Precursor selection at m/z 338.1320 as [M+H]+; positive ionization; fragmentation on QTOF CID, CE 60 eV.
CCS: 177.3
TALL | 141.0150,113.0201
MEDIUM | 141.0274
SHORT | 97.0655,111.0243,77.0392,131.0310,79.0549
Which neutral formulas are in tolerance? C16H17F2N3O3 (+2.7 ppm), C18H24ClNOS (-5.9 ppm), C22H15N3O (+9.5 ppm); 59 CHNOPSFCl formulas within 10 ppm. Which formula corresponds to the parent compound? C16H17F2N3O3. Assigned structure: C1(C(NC(=O)c2cc(F)ccc2F)c2nc(C)no2)CCOCC1.
